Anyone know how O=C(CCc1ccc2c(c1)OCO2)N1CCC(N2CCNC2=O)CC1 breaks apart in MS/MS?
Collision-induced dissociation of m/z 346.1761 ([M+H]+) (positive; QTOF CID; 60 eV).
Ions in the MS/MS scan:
strong, 30-100%: [84.0811 135.0450]
medium, 5-30%: [77.0388 79.0546 87.0554 105.0335 125.0715]
CCS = 178.9
